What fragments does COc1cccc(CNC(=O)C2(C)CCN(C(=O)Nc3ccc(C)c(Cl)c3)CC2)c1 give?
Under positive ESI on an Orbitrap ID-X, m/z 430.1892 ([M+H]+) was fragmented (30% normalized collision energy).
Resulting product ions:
strong (>30%): 126.0908 [C7H12NO+]
medium (5-30%): 98.0960 [C6H12N+] 289.1545 [C16H21N2O3+]
weak (<5%): 164.0700 [C9H10NO2+]
